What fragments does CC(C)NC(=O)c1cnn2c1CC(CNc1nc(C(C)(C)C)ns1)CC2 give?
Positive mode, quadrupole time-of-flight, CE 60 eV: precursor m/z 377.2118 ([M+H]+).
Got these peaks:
- +++ (over 30%): 161.072 [C9H9N2O+], 203.094
- ++ (5 to 30%): 106.066 [C7H8N+], 118.053 [C7H6N2+], 133.077 [C8H9N2+], 145.041 [C8H5N2O+], 147.056 [C8H7N2O+], 172.051 [C9H6N3O+], 176.083 [C9H10N3O+], 202.086
